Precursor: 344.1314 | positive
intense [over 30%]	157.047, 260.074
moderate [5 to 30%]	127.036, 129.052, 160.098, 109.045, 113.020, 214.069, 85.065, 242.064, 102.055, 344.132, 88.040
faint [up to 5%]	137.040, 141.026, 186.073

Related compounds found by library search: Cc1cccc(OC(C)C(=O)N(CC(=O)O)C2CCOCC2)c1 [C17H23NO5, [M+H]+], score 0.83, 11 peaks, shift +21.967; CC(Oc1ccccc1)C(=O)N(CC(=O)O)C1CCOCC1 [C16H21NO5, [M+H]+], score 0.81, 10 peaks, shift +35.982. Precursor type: [M+H]+. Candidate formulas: C11H25N3O5S2 (+1.6 ppm), C12H27ClN3O2PS (-2.6 ppm), C13H22N5O2PS (+2.7 ppm), C16H19F2NO5 (+2.9 ppm); 61 CHNOPSFCl formulas within 10 ppm. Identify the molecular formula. C16H19F2NO5. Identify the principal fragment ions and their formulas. 260.074 C11H12F2NO4+, 160.098 C7H14NO3+, 157.047 C8H7F2O+, 129.052 C7H7F2+, 127.036 C7H5F2+. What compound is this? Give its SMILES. CC(Oc1ccc(F)c(F)c1)C(=O)N(CC(=O)O)C1CCOCC1. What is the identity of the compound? 2-[2-(3,4-difluorophenoxy)-N-(oxan-4-yl)propanamido]acetic acid. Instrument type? Bruker timsTOF Pro 2. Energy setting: stepped 20/40/60 eV. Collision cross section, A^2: 177.2.
